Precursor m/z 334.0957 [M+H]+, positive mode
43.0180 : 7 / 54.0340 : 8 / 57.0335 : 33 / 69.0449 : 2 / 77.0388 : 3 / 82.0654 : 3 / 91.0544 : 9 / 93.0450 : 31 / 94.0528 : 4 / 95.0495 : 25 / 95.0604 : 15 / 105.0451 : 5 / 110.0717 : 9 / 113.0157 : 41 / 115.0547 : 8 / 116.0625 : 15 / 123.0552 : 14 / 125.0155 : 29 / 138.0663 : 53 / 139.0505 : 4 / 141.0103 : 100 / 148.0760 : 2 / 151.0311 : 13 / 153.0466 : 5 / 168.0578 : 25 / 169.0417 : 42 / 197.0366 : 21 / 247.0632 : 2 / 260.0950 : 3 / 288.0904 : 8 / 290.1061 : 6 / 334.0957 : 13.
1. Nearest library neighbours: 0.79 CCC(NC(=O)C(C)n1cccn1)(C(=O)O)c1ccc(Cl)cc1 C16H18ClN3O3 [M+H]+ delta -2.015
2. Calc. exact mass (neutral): 333.0880
3. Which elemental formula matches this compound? C16H16ClN3O3
4. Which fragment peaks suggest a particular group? 125.0155 = chlorobenzyl
5. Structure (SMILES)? CCC(NC(=O)c1ccnc(C)n1)(C(=O)O)c1ccc(Cl)cc1
6. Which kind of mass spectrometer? Orbitrap ID-X
7. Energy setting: stepped or merged NCE 20/30/60
